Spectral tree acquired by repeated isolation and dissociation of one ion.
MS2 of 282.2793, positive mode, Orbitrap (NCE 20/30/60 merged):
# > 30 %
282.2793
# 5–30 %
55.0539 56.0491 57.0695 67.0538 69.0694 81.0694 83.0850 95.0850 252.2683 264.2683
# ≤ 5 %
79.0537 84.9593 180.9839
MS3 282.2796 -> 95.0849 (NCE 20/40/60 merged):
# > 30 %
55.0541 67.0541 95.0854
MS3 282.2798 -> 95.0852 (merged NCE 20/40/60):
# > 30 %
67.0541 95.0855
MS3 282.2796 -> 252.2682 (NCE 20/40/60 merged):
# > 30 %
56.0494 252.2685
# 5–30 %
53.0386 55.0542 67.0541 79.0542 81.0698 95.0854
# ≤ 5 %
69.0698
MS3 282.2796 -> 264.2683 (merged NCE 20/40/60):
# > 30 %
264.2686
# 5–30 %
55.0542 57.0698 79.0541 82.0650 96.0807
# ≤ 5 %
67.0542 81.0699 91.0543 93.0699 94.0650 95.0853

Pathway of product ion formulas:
C18H36NO+ -(C11H25NO)-> C7H11+
C18H36NO+ -(C11H25NO)-> C7H11+
C18H36NO+ -(CH2O)-> C17H34N+
C18H36NO+ -(H2O)-> C18H34N+
Which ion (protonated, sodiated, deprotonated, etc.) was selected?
[M+H-H2O]+
MolecularFormula:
C18H37NO2
Class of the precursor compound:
Organonitrogen compounds / Amines
Where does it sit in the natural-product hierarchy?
Fatty acids / Sphingolipids / Sphingoid bases
Translate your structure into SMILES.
CCCCCCCCCCCCCC=CC(O)C(N)CO
Molecule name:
sphingosine
Occurs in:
Homo sapiens
